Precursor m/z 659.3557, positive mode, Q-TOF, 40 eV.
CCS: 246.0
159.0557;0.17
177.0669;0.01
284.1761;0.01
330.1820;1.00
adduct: [2M+H]+
formula: C18H23N3O3
groups: carboxylic acid; amide; benzene ring; piperidine; imidazole
smiles: Cn1cnc2cc(C(=O)N3CCCC(C(C)(C)C(=O)O)C3)ccc21
